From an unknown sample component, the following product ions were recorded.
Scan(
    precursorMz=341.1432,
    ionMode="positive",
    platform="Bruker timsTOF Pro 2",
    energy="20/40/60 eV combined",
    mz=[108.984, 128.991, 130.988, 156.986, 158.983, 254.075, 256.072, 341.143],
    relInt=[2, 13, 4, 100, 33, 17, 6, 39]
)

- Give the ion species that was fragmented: [M+H]+
- So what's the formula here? C17H22ClFN2O2
- Annotated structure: O=C(c1c(F)cccc1Cl)N1CCC(CN2CCOCC2)CC1
- Putative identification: 4-{[1-(2-chloro-6-fluorobenzoyl)piperidin-4-yl]methyl}morpholine
